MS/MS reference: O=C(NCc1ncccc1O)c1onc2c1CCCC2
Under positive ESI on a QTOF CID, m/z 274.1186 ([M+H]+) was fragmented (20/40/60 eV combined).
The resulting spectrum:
<pre>
[80.013,88] <C4H2NO+>
[80.050,265] <C5H6N+>
[94.065,70] <C6H8N+>
[108.045,938] <C6H6NO+>
[112.075,29]
[122.060,160] <C7H8NO+>
[139.087,38] <C7H11N2O+>
[150.055,67] <C8H8NO2+>
[167.082,418] <C8H11N2O2+>
[256.109,57] <C14H14N3O2+>
[274.119,999] <C14H16N3O3+>
</pre>
CCS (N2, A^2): 166.8
